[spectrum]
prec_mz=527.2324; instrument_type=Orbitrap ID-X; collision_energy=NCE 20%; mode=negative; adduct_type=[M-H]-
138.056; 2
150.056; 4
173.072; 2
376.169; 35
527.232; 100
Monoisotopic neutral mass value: 528.2406
Formula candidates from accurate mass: C16H40F3N8O2PS2 (-1.6 ppm), C27H36N4O5S (-1.8 ppm), C18H35F2N8O6P (+2.2 ppm), C24H43ClFO7P (-4.2 ppm), C21H39F6N2O2PS (+4.3 ppm); 174 CHNOPSFCl formulas within 5 ppm
Elemental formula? C27H36N4O5S
Compound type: Organoheterocyclic compounds > Indoles and derivatives > Indolecarboxylic acids and derivatives
Key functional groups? amide; methoxy; sulfonamide; benzene ring; pyridine; indole; piperidine
What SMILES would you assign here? CCS(=O)(=O)N1CCC(C(C)n2c(C)c(C(=O)NCc3c(OC)cc(C)[nH]c3=O)c3ccccc32)CC1
